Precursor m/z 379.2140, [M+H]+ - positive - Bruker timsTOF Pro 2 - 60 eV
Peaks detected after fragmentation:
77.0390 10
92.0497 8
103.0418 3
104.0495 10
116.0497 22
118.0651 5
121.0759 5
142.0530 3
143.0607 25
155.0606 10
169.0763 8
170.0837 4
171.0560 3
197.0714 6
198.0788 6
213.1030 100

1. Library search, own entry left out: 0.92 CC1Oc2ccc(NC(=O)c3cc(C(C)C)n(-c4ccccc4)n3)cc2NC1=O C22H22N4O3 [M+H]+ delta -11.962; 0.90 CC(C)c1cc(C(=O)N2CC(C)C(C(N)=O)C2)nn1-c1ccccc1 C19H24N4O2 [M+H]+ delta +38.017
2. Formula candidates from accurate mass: C17H29F3N4S (+0.6 ppm), C22H26N4O2 (+3.0 ppm), C12H24F2N10O2 (+4.1 ppm), C19H30N4O2S (-5.9 ppm), C16H31FN4O3S (-8.9 ppm); 48 CHNOPSFCl formulas within 10 ppm
3. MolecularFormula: C22H26N4O2
4. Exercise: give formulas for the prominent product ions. 213.1030 C13H13N2O+, 155.0606 C10H7N2+, 143.0607 C9H7N2+, 116.0497 C8H6N+, 104.0495 C7H6N+
5. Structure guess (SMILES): CC(C)c1cc(C(=O)N(CCCO)Cc2ccccn2)nn1-c1ccccc1
